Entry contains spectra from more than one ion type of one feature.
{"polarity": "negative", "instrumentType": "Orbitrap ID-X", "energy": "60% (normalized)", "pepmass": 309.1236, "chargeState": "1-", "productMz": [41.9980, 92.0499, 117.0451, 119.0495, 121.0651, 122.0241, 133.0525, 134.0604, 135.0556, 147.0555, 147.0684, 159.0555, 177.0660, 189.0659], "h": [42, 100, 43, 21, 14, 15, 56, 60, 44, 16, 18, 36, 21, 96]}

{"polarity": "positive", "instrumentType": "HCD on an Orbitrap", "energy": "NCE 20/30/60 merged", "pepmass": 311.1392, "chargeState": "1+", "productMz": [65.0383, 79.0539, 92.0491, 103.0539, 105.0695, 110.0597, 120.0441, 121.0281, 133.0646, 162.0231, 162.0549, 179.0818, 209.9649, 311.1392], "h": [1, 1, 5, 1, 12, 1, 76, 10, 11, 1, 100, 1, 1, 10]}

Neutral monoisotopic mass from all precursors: 310.1309 from 309.1236 as [M-H]-; 310.1319 from 311.1392 as [M+H]+.
Question: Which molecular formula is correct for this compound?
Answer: C18H18N2O3
Question: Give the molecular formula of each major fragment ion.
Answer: from the [M-H]- precursor, 189.0659 C10H9N2O2-; 135.0556 C7H7N2O-; 134.0604 C8H8NO-; 133.0525 C8H7NO-; 92.0499 C6H6N-
Question: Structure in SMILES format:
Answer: CC(=O)Nc1ccc(C(=O)NCC2COc3ccccc32)cc1
Question: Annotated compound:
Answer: N-[(2,3-dihydro-1-benzofuran-3-yl)methyl]-4-acetamidobenzamide
